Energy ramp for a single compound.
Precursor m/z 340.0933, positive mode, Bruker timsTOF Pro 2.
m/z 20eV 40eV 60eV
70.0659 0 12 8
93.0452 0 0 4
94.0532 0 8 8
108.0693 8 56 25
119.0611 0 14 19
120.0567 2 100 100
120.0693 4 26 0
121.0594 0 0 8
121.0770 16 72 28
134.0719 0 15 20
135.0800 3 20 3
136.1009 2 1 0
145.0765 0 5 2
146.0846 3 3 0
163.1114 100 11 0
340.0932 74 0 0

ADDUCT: [M+H]+
FRAGMENTS: 70.0659 C4H8N+
FORMULA: C15H15F2N3O2S
SMILES: O=S(=O)(Nc1cccnc1N1CCCC1)c1ccc(F)c(F)c1
